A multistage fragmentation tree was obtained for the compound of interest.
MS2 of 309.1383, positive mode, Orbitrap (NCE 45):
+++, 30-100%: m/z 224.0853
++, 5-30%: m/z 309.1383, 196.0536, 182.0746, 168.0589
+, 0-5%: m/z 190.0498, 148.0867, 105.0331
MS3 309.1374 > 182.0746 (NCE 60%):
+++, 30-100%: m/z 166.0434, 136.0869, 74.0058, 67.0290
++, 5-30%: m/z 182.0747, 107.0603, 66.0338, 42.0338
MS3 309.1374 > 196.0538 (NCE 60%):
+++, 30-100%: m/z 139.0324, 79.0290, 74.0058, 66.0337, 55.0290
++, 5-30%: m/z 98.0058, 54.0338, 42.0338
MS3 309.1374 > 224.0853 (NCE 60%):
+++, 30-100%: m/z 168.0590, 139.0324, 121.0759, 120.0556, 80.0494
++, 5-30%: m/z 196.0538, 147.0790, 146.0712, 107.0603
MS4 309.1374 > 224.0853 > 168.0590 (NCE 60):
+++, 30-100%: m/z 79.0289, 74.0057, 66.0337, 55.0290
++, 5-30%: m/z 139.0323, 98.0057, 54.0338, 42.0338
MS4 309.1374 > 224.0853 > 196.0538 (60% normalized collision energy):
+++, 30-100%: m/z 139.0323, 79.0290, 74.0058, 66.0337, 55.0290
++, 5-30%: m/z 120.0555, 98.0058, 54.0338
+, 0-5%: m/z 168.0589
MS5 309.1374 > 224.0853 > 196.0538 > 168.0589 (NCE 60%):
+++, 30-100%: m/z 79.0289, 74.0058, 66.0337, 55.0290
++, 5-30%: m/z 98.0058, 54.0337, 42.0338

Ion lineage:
C14H21N4O2S+ -(C6H9NO2)-> C8H12N3S+
C14H21N4O2S+ -(C6H11NO)-> C8H10N3OS+
C14H21N4O2S+ -(C4H7NO)-> C10H14N3OS+ -(C3H4O)-> C7H10N3S+
C14H21N4O2S+ -(C4H7NO)-> C10H14N3OS+ -(C2H4)-> C8H10N3OS+ -(CO)-> C7H10N3S+
Which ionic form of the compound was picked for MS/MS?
[M+H]+
MolecularFormula:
C14H20N4O2S
Assigned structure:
CSc1nc(C)cc(N2CCOC(C(=O)NC3CC3)C2)n1
Compound:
N-cyclopropyl-4-[6-methyl-2-(methylsulfanyl)pyrimidin-4-yl]morpholine-2-carboxamide
